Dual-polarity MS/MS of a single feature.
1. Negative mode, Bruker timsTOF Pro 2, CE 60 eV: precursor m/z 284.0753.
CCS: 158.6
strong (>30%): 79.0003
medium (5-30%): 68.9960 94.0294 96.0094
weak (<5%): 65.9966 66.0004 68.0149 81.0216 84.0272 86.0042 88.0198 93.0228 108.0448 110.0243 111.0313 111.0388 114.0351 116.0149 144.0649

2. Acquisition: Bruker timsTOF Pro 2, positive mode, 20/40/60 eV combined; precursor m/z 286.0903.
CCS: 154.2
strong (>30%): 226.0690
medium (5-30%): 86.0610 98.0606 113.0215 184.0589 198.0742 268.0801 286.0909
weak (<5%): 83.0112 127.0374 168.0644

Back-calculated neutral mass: 285.0826 from 284.0753 as [M-H]-; 285.0830 from 286.0903 as [M+H]+.
Question: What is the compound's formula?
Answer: C10H14F3NO5
Question: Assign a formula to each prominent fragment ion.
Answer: from the [M-H]- precursor, 96.0094 C4H2NO2-, 94.0294 C5H4NO-, 81.0216 C4H3NO-, 79.0003 C2HF2O-, 68.9960 CF3-
Question: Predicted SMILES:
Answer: O=C(O)CC1COCCN1C(=O)COCC(F)(F)F
